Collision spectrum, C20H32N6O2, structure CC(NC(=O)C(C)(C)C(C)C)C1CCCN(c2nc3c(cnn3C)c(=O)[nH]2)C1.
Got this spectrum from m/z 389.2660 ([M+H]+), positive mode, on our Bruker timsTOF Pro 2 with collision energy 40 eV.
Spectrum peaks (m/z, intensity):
(85.1024,528) [C6H13+]  (112.1129,26) [C7H14N+]  (149.0463,129) [C6H5N4O+]  (166.0733,24) [C6H8N5O+]  (178.0724,90) [C7H8N5O+]  (192.0889,1000) [C8H10N5O+]  (232.1198,39) [C11H14N5O+]  (260.1512,614) [C13H18N5O+]  (277.1781,389) [C13H21N6O+]  (389.2665,112) [C20H33N6O2+]
